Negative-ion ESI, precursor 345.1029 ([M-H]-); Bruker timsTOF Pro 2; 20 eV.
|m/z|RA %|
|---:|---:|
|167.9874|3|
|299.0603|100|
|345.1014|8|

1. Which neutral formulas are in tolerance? C16H18N4O3S (+0.6 ppm), C14H20F2N4S2 (+1.2 ppm), C13H25ClF2N2S2 (-4.0 ppm); 88 CHNOPSFCl formulas within 10 ppm
2. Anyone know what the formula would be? C16H18N4O3S
3. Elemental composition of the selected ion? C16H17N4O3S-
4. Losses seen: C2H6O (ethanol) to 299.0603
5. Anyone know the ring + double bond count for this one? 10
6. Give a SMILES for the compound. CCOC(=O)Nc1scnc1C(=O)NCC1(c2ccncc2)CC1
7. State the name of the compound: ethyl N-[4-({[1-(pyridin-4-yl)cyclopropyl]methyl}carbamoyl)-1,3-thiazol-5-yl]carbamate
